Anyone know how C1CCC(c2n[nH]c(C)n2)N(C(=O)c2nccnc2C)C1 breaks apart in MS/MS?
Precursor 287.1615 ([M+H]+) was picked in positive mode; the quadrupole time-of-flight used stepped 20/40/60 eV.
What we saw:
66.0340/8.0 <C4H4N+>;84.0556/5.6 <C3H6N3+>;84.0809/18.3 <C5H10N+>;92.0495/4.4 <C6H6N+>;93.0450/82.0 <C5H5N2+>;96.0558/6.4 <C4H6N3+>;121.0404/16.9 <C6H5N2O+>;122.0717/10.4 <C6H8N3+>;134.0718/6.3 <C7H8N3+>;135.0789/4.0;138.1030/5.6 <C7H12N3+>;148.0874/3.2 <C8H10N3+>;150.0671/4.4 <C7H8N3O+>;150.1031/51.8 <C8H12N3+>;190.0981/5.7 <C10H12N3O+>;204.0892/5.0;204.1138/16.2 <C11H14N3O+>;218.1042/8.0;269.1512/7.1 <C14H17N6+>;287.1620/100.0 <C14H19N6O+>
CCS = 165.3
